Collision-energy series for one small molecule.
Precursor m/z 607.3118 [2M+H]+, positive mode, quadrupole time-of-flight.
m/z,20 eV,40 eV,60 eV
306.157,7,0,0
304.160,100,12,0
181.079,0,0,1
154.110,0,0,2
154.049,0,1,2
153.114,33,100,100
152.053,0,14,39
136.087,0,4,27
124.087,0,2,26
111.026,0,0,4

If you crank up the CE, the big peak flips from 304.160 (C15H22N5S+) to 153.114 (C7H13N4+).
Fragments	304.160 C15H22N5S+, 153.114 C7H13N4+, 152.053 C8H10NS+, 136.087 C7H10N3+, 124.087 C6H10N3+
Formula	C15H21N5S
Smiles	Cc1nc2c(s1)C(NCc1nnc3n1CCCC3)CCC2
